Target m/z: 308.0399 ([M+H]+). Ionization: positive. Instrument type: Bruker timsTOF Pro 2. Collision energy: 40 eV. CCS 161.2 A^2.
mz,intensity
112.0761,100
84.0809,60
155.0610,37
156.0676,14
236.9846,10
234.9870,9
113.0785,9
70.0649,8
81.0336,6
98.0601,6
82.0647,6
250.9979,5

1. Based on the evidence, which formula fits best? C13H14BrN3O
2. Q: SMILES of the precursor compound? CN1CC(Nc2ccc(Br)cc2C#N)CCC1=O
